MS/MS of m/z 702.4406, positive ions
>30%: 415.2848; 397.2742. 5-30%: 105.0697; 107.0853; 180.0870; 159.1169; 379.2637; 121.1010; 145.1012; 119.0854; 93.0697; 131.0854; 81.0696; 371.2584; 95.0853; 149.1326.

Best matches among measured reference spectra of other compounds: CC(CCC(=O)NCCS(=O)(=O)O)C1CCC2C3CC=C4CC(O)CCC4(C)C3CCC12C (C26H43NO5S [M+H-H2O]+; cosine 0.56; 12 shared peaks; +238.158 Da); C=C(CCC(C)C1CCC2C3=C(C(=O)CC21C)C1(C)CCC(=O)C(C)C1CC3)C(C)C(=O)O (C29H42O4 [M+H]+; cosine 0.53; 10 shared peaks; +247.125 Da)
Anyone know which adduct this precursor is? [M+NH4]+
What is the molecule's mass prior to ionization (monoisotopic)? 684.4085
Which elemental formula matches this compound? C36H60O12
Precursor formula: C36H64NO12+
State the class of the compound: Terpene glycosides
Output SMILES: CC(CC(O)C(O)C(C)(C)O)C1CCC2(C)C3CCC4C(C)(C(=O)OC5OC(CO)C(O)C(O)C5O)C(O)CC(O)C45CC35CCC12C
Instrument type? Orbitrap ID-X, MSn scans merged into one pseudo-MS2
Which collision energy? stepped or merged NCE 15/20/40/60
